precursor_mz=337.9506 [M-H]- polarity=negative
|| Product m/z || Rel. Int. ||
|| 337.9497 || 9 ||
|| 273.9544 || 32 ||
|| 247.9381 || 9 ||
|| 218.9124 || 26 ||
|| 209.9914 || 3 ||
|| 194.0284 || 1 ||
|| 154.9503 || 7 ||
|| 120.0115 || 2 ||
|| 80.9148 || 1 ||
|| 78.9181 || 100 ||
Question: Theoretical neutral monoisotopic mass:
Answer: 338.9576
Question: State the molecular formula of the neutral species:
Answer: C10H11BrFNO4S
Question: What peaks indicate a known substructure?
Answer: 78.9181 = bromide
Question: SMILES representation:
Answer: CN(CCF)S(=O)(=O)c1ccc(C(=O)O)cc1Br
Question: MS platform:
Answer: Bruker timsTOF Pro 2
Question: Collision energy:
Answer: 20/40/60 eV combined
Question: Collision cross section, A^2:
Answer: 226.1
